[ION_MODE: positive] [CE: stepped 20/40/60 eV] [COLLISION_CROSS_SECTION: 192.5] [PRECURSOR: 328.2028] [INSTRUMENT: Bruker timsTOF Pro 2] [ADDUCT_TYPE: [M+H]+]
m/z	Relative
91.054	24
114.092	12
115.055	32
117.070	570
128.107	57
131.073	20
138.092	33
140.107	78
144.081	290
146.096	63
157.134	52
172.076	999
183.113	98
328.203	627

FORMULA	C19H25N3O2
FRAGMENTS	183.113 C9H15N2O2+; 172.076 C11H10NO+; 144.081 C10H10N+
SMILES	Cc1ccc2[nH]c(C(=O)NCC3CN(C4CC4)CCO3)cc2c1C
NAME	N-[(4-cyclopropylmorpholin-2-yl)methyl]-4,5-dimethyl-1H-indole-2-carboxamide
